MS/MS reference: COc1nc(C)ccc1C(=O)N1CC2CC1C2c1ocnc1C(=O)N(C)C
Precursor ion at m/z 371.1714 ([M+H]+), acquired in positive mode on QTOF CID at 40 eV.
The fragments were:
mass = 92.0502,94.0660,120.0451,150.0556
RelativeIntensity = 66,24,65,1000
label = C6H6N+,C6H8N+,C7H6NO+,C8H8NO2+
Collision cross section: 183.8
